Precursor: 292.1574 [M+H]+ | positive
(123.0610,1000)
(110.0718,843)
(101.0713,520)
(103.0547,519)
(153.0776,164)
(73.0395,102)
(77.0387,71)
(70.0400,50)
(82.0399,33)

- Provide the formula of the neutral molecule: C14H18FN5O
- SMILES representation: CC(NC(=O)NCCCn1cncn1)c1ccccc1F
- Which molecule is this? 1-[1-(2-fluorophenyl)ethyl]-3-[3-(1H-1,2,4-triazol-1-yl)propyl]urea
- Instrument: Bruker timsTOF Pro 2
- Which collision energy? 40 eV
- CCS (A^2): 163.2
